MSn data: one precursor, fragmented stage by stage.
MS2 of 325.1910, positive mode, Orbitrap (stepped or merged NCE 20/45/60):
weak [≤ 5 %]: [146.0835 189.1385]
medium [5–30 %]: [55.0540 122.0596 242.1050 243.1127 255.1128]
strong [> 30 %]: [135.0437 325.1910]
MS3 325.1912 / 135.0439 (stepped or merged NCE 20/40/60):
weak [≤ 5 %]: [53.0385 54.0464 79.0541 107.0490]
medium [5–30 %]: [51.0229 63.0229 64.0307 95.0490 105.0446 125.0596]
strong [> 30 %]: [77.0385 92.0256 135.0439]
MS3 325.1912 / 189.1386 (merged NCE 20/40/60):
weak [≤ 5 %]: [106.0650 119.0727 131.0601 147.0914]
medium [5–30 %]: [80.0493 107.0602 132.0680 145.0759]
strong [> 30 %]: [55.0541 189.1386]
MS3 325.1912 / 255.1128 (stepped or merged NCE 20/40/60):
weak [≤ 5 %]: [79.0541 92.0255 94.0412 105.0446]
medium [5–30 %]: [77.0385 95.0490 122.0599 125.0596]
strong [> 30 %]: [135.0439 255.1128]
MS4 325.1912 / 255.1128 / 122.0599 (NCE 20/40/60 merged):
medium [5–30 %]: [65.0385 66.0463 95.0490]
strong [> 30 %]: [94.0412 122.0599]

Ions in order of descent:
C20H25N2O2+, minus C12H18N2 gives C8H7O2+
C20H25N2O2+, minus C8H8O2 gives C12H17N2+
C20H25N2O2+, minus C5H10 gives C15H15N2O2+, minus C8H7NO gives C7H8NO+
1. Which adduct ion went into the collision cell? [M+H]+
2. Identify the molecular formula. C20H24N2O2
3. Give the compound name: 4-methoxy-N-[4-(2-methyl-1-piperidinyl)phenyl]benzamide
4. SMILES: COc1ccc(C(=O)Nc2ccc(N3CCCCC3C)cc2)cc1
